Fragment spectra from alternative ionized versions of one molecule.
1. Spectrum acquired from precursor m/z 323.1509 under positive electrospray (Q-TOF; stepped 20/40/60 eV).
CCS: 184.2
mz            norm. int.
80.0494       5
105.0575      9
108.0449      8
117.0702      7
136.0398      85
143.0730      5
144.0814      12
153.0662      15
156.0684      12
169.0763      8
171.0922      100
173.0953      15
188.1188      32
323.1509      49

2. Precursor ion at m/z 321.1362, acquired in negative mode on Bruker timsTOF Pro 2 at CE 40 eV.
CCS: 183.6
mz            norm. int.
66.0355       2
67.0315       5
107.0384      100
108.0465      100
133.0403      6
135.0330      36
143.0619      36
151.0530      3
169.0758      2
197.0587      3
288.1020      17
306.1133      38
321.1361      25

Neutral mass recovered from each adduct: 322.1436 from 323.1509 as [M+H]+; 322.1435 from 321.1362 as [M-H]-.
1. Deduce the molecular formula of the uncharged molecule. C18H18N4O2
2. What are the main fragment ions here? from the [M+H]+ precursor, 188.1188 C11H14N3+, 171.0922 C11H11N2+, 156.0684 C10H8N2+, 153.0662 C7H9N2O2+, 136.0398 C7H6NO2+
3. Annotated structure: Cc1ccc(C(=O)NC(C)c2cccc(-n3ccnc3)c2)c(=O)[nH]1
